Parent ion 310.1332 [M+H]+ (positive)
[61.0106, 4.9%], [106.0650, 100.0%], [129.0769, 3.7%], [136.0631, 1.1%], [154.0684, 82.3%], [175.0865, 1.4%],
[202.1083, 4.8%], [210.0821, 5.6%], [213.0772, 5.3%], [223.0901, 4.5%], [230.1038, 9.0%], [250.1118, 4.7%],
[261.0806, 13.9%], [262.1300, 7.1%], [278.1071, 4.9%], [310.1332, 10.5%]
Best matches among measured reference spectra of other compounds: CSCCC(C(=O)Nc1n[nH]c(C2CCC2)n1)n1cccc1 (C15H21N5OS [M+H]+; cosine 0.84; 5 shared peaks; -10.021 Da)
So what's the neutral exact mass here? 309.1259
Proposed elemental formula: C13H19N5O2S
Annotation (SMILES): C(=O)(Nc1n[nH]c(COC)n1)C(CCSC)n1cccc1
Instrument: Orbitrap ID-X
CE: NCE 20%
